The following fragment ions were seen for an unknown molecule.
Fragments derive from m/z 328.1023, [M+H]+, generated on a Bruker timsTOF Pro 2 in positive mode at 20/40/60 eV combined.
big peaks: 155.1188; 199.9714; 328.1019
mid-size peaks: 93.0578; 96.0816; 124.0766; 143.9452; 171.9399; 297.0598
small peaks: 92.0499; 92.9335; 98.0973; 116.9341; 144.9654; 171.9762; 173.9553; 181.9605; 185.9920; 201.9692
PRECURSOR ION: C14H23BrN3O+
FRAGMENTS: 199.9714 C7H7BrNO+; 171.9399 C5H3BrNO+; 155.1188 C8H15N2O+
FORMULA: C14H22BrN3O
GROUPS: amide, secondary amine, piperidine, aryl bromide
SMILES: CCn1cc(Br)cc1C(=O)N1CCCC(CNC)C1
NAME: {[1-(4-bromo-1-ethyl-1H-pyrrole-2-carbonyl)piperidin-3-yl]methyl}(methyl)amine
